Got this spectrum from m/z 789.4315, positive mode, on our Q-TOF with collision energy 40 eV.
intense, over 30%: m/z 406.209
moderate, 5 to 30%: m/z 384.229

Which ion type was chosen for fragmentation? [2M+Na]+. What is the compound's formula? C22H29N3O3.
